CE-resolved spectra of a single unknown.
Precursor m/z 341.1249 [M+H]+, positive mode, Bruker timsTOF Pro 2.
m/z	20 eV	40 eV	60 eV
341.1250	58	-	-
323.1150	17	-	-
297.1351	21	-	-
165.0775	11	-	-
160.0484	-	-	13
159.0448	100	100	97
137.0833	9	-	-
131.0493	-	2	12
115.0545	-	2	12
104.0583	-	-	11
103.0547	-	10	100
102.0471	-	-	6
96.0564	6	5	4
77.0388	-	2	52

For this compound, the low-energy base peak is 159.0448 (C10H7O2+) and the high-energy base peak is 103.0547 (C8H7+).
{"fragments": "323.1150 C17H15N4O3+, 297.1351 C16H17N4O2+, 165.0775 C7H9N4O+, 159.0448 C10H7O2+, 131.0493 C9H7O+, 115.0545 C9H7+, 103.0547 C8H7+, 77.0388 C6H5+", "formula": "C17H16N4O4", "name": "3-methyl-7-(3-methyl-1-benzofuran-2-carbonyl)-5H,6H,7H,8H-[1,2,4]triazolo[4,3-a]pyrazine-6-carboxylic acid", "smiles": "Cc1c(C(=O)N2Cc3nnc(C)n3CC2C(=O)O)oc2ccccc12"}
